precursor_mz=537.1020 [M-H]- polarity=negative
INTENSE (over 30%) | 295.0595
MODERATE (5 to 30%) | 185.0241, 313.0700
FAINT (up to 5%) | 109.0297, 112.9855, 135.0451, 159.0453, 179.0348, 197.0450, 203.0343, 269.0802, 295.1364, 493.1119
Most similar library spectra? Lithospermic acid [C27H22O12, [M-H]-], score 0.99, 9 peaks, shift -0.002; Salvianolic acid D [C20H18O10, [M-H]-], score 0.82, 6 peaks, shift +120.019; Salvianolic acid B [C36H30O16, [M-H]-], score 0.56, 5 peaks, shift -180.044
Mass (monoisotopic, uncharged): 538.1111
Chemical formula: C27H22O12
Composition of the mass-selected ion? C27H21O12-
Which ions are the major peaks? 313.0700 C17H13O6-; 295.0595 C17H11O5-; 197.0450 C9H9O5-; 185.0241 C11H5O3-
List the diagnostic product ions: 179.0348 = caffeate
Is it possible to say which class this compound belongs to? Phenylpropanoids and polyketides > 2-arylbenzofuran flavonoids
Propose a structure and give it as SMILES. O=C(O)C=Cc1ccc(O)c2c1C(C(=O)OC(Cc1ccc(O)c(O)c1)C(=O)O)C(c1ccc(O)c(O)c1)O2
Instrument: Orbitrap ID-X
CE: NCE 20
